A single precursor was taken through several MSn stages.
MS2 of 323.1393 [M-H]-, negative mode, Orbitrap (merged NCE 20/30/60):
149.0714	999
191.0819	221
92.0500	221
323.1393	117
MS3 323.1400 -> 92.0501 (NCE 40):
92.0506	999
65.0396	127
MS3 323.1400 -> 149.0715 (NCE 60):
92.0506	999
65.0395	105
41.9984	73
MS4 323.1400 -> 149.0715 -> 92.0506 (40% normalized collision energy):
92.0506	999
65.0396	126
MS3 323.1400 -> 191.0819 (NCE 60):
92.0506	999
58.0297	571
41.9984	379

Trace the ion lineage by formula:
C19H19N2O3- -(C13H13NO3)-> C6H6N-
C19H19N2O3- -(C11H10O2)-> C8H9N2O- -(C2H3NO)-> C6H6N-
C19H19N2O3- -(C9H8O)-> C10H11N2O2-
formula: C19H20N2O3
smiles: CNC(=O)c1cccc(NC(=O)CC2OCCc3ccccc32)c1
